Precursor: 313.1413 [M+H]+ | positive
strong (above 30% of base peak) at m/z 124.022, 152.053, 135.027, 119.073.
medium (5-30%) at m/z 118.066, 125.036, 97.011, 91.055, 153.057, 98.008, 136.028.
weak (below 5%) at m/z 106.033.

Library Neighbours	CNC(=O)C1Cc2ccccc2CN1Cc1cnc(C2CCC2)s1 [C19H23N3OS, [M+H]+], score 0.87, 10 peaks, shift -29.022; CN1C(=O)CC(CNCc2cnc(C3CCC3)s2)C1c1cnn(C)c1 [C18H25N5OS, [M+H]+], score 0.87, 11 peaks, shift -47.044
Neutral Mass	312.1330
Formula	C15H24N2OS2
Groups	tertiary amine, thiazole
Smiles	CC1(C)CCN(Cc2cnc(C3CCC3)s2)CCS1=O
Name	4-[(2-cyclobutyl-1,3-thiazol-5-yl)methyl]-7,7-dimethyl-1lambda4,4-thiazepan-1-one
Instrument	Bruker timsTOF Pro 2
Collision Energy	40 eV
Ccs	176.6
